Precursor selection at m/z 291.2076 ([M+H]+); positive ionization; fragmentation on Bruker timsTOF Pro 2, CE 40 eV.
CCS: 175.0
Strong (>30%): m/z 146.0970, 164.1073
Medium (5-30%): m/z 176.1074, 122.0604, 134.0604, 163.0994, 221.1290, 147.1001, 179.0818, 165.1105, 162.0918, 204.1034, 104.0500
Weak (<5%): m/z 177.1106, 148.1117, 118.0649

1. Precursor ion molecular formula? C17H27N2O2+
2. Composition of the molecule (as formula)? C17H26N2O2
3. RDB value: 6
4. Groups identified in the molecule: amide; aniline nitrogen; benzene ring; pyrrolidine
5. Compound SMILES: CCC(C)(C)NC(=O)COc1cccc(N2CCCC2)c1
